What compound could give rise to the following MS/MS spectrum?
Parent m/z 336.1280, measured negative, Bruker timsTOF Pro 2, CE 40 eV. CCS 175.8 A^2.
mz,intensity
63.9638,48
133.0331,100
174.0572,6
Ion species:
[M-H]-
Which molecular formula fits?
C17H23NO4S
Report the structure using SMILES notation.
O=C(CCS(=O)(=O)C1CCCC1)NC1CCOc2ccccc21
Known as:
3-(cyclopentanesulfonyl)-N-(3,4-dihydro-2H-1-benzopyran-4-yl)propanamide
